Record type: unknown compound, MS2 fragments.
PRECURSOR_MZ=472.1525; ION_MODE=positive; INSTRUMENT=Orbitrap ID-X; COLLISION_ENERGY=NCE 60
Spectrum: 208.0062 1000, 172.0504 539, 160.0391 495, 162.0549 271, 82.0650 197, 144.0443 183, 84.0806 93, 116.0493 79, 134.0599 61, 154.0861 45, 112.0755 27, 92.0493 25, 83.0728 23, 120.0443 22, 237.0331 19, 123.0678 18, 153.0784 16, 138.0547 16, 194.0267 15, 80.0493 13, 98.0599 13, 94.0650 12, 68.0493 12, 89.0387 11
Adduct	[M+H]+
Neutral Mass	471.1464
Precursor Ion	C23H26N3O6S+
Fragments	208.0062 C9H6NO3S+; 162.0549 C9H8NO2+; 160.0391 C9H6NO2+; 144.0443 C9H6NO+; 82.0650 C5H8N+
Diagnostic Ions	84.0806 = tetrahydropyridinium (piperidine type)
Formula	C23H25N3O6S
Rdbe	13
Groups	amide, methoxy, sulfonamide, benzene ring, pyridine, piperidine
Smiles	COc1ccc(NC(=O)C2CCN(S(=O)(=O)c3ccc4[nH]c(=O)ccc4c3)CC2)c(OC)c1
